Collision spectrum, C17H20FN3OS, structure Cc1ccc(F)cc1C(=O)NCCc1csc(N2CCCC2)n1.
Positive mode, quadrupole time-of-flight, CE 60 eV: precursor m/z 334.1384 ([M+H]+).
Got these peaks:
strong (>30%): 85.011 181.080
medium (5-30%): 97.076 109.045 139.033 179.065
weak (<5%): 83.029 112.022 127.033 136.100 137.040
